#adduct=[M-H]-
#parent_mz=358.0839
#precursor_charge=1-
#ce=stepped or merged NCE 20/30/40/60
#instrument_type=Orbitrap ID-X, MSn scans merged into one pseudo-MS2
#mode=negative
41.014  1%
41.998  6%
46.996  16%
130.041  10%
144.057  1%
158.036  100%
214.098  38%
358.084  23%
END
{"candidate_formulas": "C15H16F3N3O2S (-1.0 ppm), C10H19F5NO5P (-2.6 ppm), C23H12F3N (-2.8 ppm); 56 CHNOPSFCl formulas within 5 ppm", "formula": "C15H16F3N3O2S", "fragments": "214.098 C12H12N3O-, 158.036 C8H4N3O-, 130.041 C7H4N3-, 46.996 CH3S-, 41.998 CNO-", "diagnostic_ions": "41.998 = cyanate", "groups": "amide, thioether, benzene ring, trifluoromethyl", "smiles": "C(C)(C)(CSC)C(=O)Nc1ccc(-c2noc(C(F)(F)F)n2)cc1"}
